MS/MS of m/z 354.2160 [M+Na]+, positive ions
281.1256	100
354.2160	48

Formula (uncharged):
C19H29N3O2
Formula, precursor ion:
C19H29N3NaO2+
Q: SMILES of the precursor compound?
CCN(CC)C(=O)NC(Cc1ccccc1)C(=O)N1CCCCC1
MS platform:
Orbitrap ID-X
Which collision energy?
NCE 30
